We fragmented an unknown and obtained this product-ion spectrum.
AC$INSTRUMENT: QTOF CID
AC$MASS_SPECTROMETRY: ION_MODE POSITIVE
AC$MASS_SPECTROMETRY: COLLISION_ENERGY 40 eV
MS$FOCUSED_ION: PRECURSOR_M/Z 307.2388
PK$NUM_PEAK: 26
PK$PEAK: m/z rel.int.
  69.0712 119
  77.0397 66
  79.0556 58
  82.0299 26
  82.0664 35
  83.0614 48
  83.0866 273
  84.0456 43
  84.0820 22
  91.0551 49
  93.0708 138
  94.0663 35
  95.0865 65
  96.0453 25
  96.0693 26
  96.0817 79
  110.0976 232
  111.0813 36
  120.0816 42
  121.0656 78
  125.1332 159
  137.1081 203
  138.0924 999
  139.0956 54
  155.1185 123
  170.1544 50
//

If [M+H]+ is correct, the neutral compound is 307.2388 - 1.0073 = 306.2315 Da.
9 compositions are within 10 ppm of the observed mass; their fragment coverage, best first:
C18H30N2O2 +2.6 ppm, 93%
C11H27FN8O +7.6 ppm, 43%
C11H30N8S +0.4 ppm, 32%
Top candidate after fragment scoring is C18H30N2O2 at +2.6 ppm with RDBE 5.
Subformula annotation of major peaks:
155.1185 C8H15N2O+, loss of C10H16O
138.0924 C8H12NO+, loss of C10H19NO
137.1081 C8H13N2+, loss of C10H18O2
125.1332 C9H17+, loss of C9H14N2O2
110.0976 C7H12N+, loss of C11H19NO2
93.0708 C7H9+, loss of C11H22N2O2
83.0866 C6H11+, loss of C12H20N2O2
Cleaved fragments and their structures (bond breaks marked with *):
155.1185 *NC1CCC(=O)NC1C1CC1
138.0924 *C1CCC(=O)NC1C1CC1
125.1332 *C1CC(C)CC(C)(C)C1
83.0866 *C(C)CC(*)(C)C
The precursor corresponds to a C18H30N2O2 species with structure CC1CC(C(=O)NC2CCC(=O)NC2C2CC2)CC(C)(C)C1.
